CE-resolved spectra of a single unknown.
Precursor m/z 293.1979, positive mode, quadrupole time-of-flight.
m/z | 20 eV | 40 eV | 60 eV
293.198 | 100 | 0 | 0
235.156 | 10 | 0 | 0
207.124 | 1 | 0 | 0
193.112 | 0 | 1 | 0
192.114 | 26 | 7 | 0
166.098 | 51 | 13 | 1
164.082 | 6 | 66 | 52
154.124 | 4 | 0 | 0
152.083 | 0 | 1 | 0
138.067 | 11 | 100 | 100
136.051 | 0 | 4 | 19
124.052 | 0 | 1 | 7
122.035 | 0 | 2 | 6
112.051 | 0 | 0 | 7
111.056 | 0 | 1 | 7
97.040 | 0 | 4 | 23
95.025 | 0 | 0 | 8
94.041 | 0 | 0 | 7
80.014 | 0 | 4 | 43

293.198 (C15H25N4O2+) is most intense at low collision energy but is overtaken by 138.067 (C6H8N3O+) at high collision energy.
{"adduct": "[M+H]+", "formula": "C15H24N4O2", "smiles": "CCOc1ccc(N2CCN(CCOC3CC3)CC2)nn1"}
